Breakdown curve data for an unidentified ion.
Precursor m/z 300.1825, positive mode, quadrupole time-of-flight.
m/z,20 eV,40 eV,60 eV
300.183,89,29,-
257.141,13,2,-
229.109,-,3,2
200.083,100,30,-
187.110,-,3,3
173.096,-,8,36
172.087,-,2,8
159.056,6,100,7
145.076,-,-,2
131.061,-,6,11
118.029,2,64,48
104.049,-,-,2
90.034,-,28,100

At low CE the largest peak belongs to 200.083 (C11H10N3O+); by high CE, 90.034 (C6H4N+) is largest.
- Adduct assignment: [M+H]+
- Fragment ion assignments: 257.141 C14H17N4O+; 200.083 C11H10N3O+; 173.096 C12H13O+; 159.056 C9H7N2O+; 131.061 C8H7N2+; 118.029 C7H4NO+; 90.034 C6H4N+
- Proposed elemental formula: C16H21N5O
- In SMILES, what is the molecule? Cc1nc(C)n(-c2ccc(C(=O)N3CCCNCC3)cc2)n1
- Molecule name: 1-[4-(3,5-dimethyl-1H-1,2,4-triazol-1-yl)benzoyl]-1,4-diazepane
